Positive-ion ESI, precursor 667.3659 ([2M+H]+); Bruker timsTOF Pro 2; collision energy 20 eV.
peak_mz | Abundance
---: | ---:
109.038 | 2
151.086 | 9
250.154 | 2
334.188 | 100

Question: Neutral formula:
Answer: C16H23N5O3
Question: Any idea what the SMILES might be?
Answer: Cc1noc(C2C(C)OCCN2C(=O)c2cnn(C(C)C)c2C)n1
